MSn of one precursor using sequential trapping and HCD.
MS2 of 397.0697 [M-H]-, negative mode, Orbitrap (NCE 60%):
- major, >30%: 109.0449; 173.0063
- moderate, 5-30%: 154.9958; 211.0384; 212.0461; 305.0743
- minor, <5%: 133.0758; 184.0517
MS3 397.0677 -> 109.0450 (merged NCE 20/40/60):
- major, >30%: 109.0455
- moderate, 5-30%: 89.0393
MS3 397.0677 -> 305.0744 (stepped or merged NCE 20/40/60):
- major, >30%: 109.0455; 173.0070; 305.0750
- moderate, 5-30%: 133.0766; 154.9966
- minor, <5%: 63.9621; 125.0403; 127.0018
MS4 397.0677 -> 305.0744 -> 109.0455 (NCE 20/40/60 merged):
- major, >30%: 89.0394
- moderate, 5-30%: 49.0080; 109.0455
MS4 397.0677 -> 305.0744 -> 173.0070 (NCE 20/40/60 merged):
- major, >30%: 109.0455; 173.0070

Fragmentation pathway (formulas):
C17H18FN2O4S2- -(C2H4O2S)-> C15H14FN2O2S- -(C8H8N2O2S)-> C7H6F-
Formula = C17H19FN2O4S2
Smiles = Cc1ccc(N2CCCS2(=O)=O)cc1NS(=O)(=O)c1ccc(F)cc1C
